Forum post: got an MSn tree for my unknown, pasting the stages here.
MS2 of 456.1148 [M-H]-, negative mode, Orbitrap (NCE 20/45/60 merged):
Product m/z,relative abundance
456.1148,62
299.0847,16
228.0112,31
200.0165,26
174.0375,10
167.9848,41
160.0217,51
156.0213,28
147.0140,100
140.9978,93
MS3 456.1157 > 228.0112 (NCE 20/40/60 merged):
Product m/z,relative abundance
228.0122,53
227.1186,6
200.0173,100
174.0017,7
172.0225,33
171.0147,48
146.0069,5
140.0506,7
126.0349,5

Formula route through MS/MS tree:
C23H23ClN3O3S- -(C11H17ClN2O)-> C12H6NO2S-
1. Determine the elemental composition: C23H24ClN3O3S
2. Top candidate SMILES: O=C(CSc1cn(CC(=O)N2CCCC2)c2ccccc12)Nc1cc(Cl)ccc1OC
